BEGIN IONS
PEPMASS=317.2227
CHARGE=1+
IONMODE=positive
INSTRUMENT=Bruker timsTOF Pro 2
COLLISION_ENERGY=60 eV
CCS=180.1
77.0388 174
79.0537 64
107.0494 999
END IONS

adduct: [M+H]+
formula: C19H28N2O2
fragments: 107.0494 C7H7O+, 79.0537 C6H7+, 77.0388 C6H5+
diagnostic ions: 107.0494 = hydroxybenzyl; 77.0388 = phenyl
groups: amide, secondary amine, benzene ring, piperidine
smiles: CCOc1ccc(CNC2CCN(C(=O)C3CC3)CC2C)cc1
